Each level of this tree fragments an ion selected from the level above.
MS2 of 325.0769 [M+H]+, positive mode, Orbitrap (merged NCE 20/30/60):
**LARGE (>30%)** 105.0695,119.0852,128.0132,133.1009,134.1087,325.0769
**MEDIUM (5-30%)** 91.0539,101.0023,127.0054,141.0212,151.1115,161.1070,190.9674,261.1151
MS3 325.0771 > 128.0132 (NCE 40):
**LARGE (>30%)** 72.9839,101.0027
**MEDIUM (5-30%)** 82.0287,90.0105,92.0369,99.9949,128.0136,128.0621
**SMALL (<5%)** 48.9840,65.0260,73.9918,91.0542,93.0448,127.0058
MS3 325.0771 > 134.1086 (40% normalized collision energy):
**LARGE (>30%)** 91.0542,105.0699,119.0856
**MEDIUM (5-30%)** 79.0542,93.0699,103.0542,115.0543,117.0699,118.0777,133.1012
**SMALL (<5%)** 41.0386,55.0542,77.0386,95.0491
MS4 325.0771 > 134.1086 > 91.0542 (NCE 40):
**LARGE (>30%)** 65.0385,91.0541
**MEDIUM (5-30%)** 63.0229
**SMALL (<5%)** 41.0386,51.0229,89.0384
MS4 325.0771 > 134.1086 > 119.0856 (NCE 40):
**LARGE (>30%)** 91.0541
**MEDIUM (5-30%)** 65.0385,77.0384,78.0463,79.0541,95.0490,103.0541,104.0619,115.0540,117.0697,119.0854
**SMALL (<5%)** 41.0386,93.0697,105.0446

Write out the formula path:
C15H18ClN2O2S+ -(C5H4ClN2O2S)-> C10H14+ -(C3H7)-> C7H7+
C15H18ClN2O2S+ -(C5H4ClN2O2S)-> C10H14+ -(CH3)-> C9H11+
Elemental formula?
C15H17ClN2O2S
Proposed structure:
Cc1cc(C)c(C)c(S(=O)(=O)Nc2ccc(Cl)cn2)c1C
Annotated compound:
N-(5-chloro-2-pyridinyl)-2,3,5,6-tetramethylbenzenesulfonamide
